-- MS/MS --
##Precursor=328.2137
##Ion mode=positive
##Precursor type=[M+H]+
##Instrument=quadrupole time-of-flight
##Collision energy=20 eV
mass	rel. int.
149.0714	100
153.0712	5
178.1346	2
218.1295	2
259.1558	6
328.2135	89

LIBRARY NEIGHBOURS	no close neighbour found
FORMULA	C18H25N5O
SMILES	Cc1nn(C)c(C)c1C1CCCN1C(=O)c1ccc(N(C)C)nc1
